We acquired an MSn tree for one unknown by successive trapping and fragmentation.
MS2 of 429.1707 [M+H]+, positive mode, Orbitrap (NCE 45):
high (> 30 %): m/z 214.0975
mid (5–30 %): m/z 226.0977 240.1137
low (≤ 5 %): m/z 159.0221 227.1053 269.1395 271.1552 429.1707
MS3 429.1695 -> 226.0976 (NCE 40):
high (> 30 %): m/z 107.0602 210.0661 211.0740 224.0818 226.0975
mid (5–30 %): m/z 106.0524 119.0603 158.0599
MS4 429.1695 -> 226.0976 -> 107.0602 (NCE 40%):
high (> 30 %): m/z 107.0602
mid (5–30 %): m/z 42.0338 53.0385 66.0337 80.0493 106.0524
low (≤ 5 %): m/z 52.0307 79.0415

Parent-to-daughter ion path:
C20H25N6O3S+ -(C7H13N3O2S)-> C13H12N3O+
FORMULA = C20H24N6O3S
SMILES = COc1ccccc1-c1ccc(N2CC(N(C)S(=O)(=O)c3c(C)n[nH]c3C)C2)nn1
